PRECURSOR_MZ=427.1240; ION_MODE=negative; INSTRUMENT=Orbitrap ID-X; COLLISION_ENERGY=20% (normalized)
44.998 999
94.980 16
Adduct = [M+HCOO]-
Formula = C17H17F3N4O3
Precursor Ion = C18H18F3N4O5-
Smiles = O=C(c1cn(-c2cccc(C(F)(F)F)c2)nn1)N1CCOCC12CCOC2
